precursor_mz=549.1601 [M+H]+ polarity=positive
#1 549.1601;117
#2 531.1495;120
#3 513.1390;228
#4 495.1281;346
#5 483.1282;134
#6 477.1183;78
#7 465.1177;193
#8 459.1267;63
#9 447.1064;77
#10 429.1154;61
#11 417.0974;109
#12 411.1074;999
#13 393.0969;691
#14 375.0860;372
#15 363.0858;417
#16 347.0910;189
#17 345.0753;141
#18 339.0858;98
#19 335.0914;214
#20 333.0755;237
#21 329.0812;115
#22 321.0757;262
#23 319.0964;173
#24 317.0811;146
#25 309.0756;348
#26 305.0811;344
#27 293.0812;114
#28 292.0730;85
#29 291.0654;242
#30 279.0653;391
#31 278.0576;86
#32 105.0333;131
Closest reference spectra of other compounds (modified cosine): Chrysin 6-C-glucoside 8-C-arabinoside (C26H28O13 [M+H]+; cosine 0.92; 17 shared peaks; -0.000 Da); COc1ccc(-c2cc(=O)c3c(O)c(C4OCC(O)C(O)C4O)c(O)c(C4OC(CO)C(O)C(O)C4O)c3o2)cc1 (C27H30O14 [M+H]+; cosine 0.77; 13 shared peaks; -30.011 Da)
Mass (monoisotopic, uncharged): 548.1530
Which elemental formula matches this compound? C26H28O13
Product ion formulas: 411.1074 C22H19O8+; 393.0969 C22H17O7+; 363.0858 C21H15O6+
Proposed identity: Chrysin 6-C-arabinoside 8-C-glucoside
Please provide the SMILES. O=c1cc(-c2ccccc2)oc2c(C3OC(CO)C(O)C(O)C3O)c(O)c(C3OCC(O)C(O)C3O)c(O)c12
What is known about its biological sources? Scutellaria baicalensis
Instrument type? Orbitrap ID-X
Energy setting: stepped or merged NCE 20/30/60
